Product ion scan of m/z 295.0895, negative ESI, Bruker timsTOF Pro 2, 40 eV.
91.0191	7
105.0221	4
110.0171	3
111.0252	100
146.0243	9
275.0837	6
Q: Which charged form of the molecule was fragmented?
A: [M-H]-
Q: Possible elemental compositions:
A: C11H21ClN2O3S (+2.1 ppm), C17H13FN2O2 (+2.3 ppm), C12H16N4O3S (+8.3 ppm), C10H18F2N4S2 (+9.1 ppm); 41 CHNOPSFCl formulas within 10 ppm
Q: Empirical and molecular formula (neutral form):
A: C17H13FN2O2
Q: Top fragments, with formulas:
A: 275.0837 C17H11N2O2-; 146.0243 C8H4NO2-; 111.0252 C6H4FO-; 105.0221 C6H3NO-; 91.0191 C6H3O-
Q: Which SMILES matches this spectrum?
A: O=C(NCc1ccnc2ccccc12)c1ccc(O)cc1F
